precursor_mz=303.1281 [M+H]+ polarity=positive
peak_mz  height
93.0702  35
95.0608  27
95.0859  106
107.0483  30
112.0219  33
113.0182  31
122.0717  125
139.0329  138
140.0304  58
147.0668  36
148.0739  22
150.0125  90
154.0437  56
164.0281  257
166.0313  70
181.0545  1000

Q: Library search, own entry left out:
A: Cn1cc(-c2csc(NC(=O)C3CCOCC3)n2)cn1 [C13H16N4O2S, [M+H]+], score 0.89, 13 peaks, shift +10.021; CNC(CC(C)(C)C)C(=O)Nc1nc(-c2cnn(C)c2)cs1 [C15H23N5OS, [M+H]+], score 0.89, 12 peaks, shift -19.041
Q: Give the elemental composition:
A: C15H18N4OS
Q: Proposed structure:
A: C=CCC(CC=C)C(=O)Nc1nc(-c2cnn(C)c2)cs1
Q: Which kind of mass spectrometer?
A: Bruker timsTOF Pro 2
Q: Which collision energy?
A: 40 eV
Q: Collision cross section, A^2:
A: 172.5
